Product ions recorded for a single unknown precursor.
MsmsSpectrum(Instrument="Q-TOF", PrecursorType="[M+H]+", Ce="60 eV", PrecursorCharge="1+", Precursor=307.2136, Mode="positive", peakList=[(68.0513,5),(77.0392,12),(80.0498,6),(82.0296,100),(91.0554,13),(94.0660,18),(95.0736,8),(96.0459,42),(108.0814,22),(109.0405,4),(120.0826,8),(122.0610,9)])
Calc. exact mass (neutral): 306.2056. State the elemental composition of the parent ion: C16H27N4O2+. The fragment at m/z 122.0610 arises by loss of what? C9H19N3O. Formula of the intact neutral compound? C16H26N4O2. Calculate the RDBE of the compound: 6. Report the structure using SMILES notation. CC(C)(C)c1nc(Cn2cc(CC(O)C(C)(C)C)nn2)co1.
